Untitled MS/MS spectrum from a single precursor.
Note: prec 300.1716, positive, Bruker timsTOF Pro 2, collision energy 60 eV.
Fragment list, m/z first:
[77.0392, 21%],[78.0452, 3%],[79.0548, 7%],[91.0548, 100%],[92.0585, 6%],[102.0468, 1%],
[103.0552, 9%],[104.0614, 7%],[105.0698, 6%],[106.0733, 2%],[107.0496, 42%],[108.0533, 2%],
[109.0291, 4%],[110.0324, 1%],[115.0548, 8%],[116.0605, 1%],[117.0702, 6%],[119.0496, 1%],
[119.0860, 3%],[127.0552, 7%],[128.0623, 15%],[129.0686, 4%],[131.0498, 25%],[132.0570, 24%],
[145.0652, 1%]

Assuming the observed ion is [M+H]+, M is 300.1716 - 1.0073 = 299.1643 Da.
Searched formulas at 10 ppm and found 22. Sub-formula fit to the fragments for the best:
C17H21N3O2 +3.2 ppm, 96%
C10H18FN9O +8.3 ppm, 92%
C12H19F2N7 -8.9 ppm, 92%
Final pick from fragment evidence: C17H21N3O2, at +3.2 ppm, RDBE 9.
Here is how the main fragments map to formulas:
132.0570 C7H6N3+, loss of C10H16O2
131.0498 C9H7O+, loss of C8H15N3O
107.0496 C7H7O+, loss of C10H15N3O
91.0548 C7H7+, loss of C10H15N3O2; benzyl/tropylium
77.0392 C6H5+, loss of C11H17N3O2; phenyl
Annotated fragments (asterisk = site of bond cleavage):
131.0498 *c1ccccc1OC1CC1
107.0496 *Cc1ccccc1O*
91.0548 *Cc1ccccc1*
77.0392 *c1ccccc1*
Confirmed: Cc1noc(C2CCN(Cc3ccccc3OC3CC3)C2)n1 (C17H21N3O2).
